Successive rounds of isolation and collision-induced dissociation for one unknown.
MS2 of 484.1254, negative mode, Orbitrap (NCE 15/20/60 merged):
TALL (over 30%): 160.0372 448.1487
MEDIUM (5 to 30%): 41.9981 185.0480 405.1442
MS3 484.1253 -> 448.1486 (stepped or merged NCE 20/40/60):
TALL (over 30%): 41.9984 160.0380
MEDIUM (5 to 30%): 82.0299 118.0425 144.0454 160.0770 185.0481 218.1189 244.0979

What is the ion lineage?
C22H22ClF3N3O4- -(ClH)-> C22H21F3N3O4-
Ion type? [M+Cl]-. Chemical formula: C22H22F3N3O4. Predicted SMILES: COCCOc1ccc(C2NC(=O)NC(C)=C2C(=O)Nc2ccccc2C(F)(F)F)cc1.
